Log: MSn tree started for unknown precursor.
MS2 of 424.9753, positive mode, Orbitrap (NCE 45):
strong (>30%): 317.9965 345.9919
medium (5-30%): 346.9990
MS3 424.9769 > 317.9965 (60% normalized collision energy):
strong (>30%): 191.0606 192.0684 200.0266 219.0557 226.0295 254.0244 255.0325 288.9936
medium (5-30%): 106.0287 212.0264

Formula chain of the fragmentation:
C17H11Cl2N2O5S+ -(C2H2ClNO2)-> C15H9ClNO3S+
Adduct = [M+H-H2O]+
Formula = C17H12Cl2N2O6S
Name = Lirimilast
Smiles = CS(=O)(=O)Oc1ccc2c(NC(N)=O)c(C(=O)c3ccc(Cl)cc3Cl)oc2c1
